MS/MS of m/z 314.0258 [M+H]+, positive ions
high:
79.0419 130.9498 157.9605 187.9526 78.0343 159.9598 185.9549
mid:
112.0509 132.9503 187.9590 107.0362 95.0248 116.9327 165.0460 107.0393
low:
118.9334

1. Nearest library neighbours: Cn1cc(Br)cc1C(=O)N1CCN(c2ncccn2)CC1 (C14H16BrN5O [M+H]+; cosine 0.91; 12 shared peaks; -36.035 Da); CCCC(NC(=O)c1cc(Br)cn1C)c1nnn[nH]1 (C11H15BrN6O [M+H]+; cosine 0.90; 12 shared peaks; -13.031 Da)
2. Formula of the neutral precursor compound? C10H12BrN5O2
3. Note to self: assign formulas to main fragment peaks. 157.9605 C5H5BrN+; 79.0419 C5H5N+; 78.0343 C5H4N+
4. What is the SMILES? Cn1cc(Br)cc1C(=O)NCCc1n[nH]c(=O)[nH]1
5. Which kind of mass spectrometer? Bruker timsTOF Pro 2
6. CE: 60 eV
7. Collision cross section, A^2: 165.7
